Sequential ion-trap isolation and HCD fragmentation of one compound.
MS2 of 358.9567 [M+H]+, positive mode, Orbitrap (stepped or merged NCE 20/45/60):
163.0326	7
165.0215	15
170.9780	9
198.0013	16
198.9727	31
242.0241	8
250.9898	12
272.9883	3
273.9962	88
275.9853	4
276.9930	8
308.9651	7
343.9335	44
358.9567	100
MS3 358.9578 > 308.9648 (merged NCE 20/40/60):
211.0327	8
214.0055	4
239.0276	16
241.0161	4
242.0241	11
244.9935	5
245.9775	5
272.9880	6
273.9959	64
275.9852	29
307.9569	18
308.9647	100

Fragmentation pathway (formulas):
C14H10Cl3N2OS+ -(CH3Cl)-> C13H7Cl2N2OS+
Formula	C14H9Cl3N2OS
Smiles	CSc1nc2cc(Oc3cccc(Cl)c3Cl)c(Cl)cc2[nH]1
Name	Triclabendazole
